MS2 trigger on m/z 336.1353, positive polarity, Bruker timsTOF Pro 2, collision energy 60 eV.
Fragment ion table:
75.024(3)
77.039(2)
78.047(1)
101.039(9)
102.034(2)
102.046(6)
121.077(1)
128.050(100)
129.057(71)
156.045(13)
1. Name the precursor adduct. [M+H]+
2. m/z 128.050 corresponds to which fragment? C9H6N+
3. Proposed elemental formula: C19H17N3O3
4. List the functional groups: amide, methoxy, carbamate, benzene ring, pyridine
5. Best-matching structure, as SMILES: COC(=O)N(C)c1ccc(NC(=O)c2cccc3ncccc23)cc1
